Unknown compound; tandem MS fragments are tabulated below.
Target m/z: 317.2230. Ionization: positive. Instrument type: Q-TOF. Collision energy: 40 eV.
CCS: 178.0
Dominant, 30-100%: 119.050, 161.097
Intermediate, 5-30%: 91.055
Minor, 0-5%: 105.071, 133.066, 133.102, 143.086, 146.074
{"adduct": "[M+H]+", "neutral_mass": "316.2151", "fragments": "161.097 C11H13O+, 119.050 C8H7O+, 91.055 C7H7+", "formula": "C19H28N2O2", "smiles": "CC(=O)NCC1CCN(Cc2cccc3c2OC(C)(C)C3)CC1"}
